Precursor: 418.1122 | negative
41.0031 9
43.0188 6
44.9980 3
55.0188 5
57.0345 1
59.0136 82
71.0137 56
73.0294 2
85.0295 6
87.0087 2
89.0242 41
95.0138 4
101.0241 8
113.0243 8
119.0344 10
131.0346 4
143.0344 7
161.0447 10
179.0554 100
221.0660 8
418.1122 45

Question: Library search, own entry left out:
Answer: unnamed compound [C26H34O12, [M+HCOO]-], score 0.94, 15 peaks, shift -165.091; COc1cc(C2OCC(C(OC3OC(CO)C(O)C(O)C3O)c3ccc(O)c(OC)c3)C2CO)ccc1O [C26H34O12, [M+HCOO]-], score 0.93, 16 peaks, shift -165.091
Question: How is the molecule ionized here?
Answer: [M+Cl]-
Question: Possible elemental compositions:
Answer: C14H25NO11 (+0.1 ppm), C12H26F4N3O2PS (+2.2 ppm), C19H27ClNO3P (+2.8 ppm); 49 CHNOPSFCl formulas within 5 ppm
Question: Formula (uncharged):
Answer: C14H25NO11
Question: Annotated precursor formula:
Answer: C14H25ClNO11-
Question: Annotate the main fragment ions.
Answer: 179.0554 C6H11O6-, 71.0137 C3H3O2-, 59.0136 C2H3O2-
Question: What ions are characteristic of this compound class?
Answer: 113.0243 = hexuronic-acid or hexose ring fragment, 59.0136 = acetate or sugar cross-ring ion
Question: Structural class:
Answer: Organic oxygen compounds > Organooxygen compounds
Question: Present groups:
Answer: amide; alcohol; glycoside
Question: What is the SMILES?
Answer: CC(=O)NC1C(O)OC(CO)C(OC2OC(CO)C(O)C(O)C2O)C1O
Question: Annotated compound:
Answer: N-acetyllactosamine
Question: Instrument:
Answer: Orbitrap ID-X, MSn scans merged into one pseudo-MS2
Question: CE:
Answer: stepped or merged NCE 20/30/40/60
